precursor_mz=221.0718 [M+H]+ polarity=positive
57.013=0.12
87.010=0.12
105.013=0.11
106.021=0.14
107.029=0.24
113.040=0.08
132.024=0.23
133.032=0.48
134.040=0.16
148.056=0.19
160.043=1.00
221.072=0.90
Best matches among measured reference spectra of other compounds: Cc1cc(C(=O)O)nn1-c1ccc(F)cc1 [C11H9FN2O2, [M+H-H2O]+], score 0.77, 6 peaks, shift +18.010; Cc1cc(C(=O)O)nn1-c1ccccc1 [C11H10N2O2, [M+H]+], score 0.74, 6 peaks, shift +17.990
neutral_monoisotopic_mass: 220.0648
Formula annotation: C11H9FN2O2
Parent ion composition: C11H10FN2O2+
For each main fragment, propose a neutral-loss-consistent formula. 160.043 C9H5FN2+
SMILES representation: Cc1cc(C(=O)O)nn1-c1cccc(F)c1
MS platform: Orbitrap ID-X, MSn scans merged into one pseudo-MS2
Which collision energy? merged NCE 20/40/60
